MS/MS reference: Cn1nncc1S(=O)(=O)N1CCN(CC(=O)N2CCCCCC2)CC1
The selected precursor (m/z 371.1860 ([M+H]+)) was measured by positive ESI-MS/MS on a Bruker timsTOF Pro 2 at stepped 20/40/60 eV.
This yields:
strong (>30%): 97.0767 [C5H9N2+] 224.1765 [C12H22N3O+] 272.1431 [C12H22N3O2S+] 371.1868 [C15H27N6O3S+]
medium (5-30%): 98.0971 [C6H12N+] 99.0926 [C5H11N2+] 142.1237 [C8H16NO+] 169.1347 [C9H17N2O+] 181.1345 [C10H17N2O+] 221.1531 226.1921 [C12H24N3O+] 254.1329 [C12H20N3OS+]
Ion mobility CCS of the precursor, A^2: 193.7
